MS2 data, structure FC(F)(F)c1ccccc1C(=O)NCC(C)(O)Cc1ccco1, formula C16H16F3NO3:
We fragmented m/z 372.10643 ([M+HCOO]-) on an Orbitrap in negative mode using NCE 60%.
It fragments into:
Intense [over 30%] | 44.99766 / 70.02923 / 98.02412 / 145.02623
Moderate [5 to 30%] | 41.99801 / 81.03394 / 132.04472
Faint [up to 5%] | 68.99517 / 162.03511 / 189.01596 / 244.05801
